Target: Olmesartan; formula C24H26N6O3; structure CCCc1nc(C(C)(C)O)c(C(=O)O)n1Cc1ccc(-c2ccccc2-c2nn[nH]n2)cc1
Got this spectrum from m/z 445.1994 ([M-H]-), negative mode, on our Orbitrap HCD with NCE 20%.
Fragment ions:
109.0770=2 [C6H9N2-]; 149.1082=9 [C9H13N2-]; 167.1185=71 [C9H15N2O-]; 315.1604=2; 343.1669=10 [C20H19N6-]; 373.2023=19; 383.1977=11 [C23H23N6-]; 401.2084=100 [C23H25N6O-]; 445.1980=32 [C24H25N6O3-]
